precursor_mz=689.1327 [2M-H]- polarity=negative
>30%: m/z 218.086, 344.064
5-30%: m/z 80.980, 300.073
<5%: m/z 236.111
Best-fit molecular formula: C14H19NO5S2. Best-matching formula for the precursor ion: C28H37N2O10S4-. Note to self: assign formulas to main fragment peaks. 218.086 C9H16NO3S-; 80.980 C4HS-. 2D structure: O=C(O)c1csc(S(=O)(=O)NC(C2CC2)C2CCCCO2)c1. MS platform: Bruker timsTOF Pro 2. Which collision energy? stepped 20/40/60 eV. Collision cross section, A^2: 259.2.
